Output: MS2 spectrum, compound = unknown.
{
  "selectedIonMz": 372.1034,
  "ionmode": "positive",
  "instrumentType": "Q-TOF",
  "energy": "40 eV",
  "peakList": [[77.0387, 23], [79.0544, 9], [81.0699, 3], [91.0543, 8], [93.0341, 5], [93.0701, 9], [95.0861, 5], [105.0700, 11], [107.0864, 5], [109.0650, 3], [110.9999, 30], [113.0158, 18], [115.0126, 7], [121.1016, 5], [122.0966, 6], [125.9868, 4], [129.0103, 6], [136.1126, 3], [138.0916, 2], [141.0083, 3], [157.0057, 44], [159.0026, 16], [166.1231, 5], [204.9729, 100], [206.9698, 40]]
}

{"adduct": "[M+H]+", "formula": "C17H22ClNO4S", "smiles": "C1N(S(=O)(=O)c2ccc(Cl)cc2OC)C(C2CC2)C12CCOCC2", "name": "2-(4-chloro-2-methoxybenzenesulfonyl)-1-cyclopropyl-7-oxa-2-azaspiro[3.5]nonane"}
